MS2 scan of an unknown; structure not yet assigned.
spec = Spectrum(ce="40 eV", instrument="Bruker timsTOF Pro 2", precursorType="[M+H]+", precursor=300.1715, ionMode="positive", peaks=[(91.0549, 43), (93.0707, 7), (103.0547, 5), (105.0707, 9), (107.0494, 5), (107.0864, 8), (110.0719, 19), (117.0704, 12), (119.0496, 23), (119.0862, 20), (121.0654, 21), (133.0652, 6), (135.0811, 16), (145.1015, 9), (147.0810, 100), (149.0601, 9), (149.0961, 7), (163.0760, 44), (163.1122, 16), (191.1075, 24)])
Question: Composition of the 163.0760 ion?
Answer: C10H11O2+
Question: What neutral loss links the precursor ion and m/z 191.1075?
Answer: C5H7N3
Question: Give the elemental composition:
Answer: C17H21N3O2
Question: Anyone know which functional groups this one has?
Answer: aniline nitrogen; benzene ring; pyrimidine
Question: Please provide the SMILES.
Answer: CCOc1cc2c(cc1CNc1ccnc(C)n1)OC(C)C2
Question: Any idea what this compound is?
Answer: N-[(5-ethoxy-2-methyl-2,3-dihydro-1-benzofuran-6-yl)methyl]-2-methylpyrimidin-4-amine
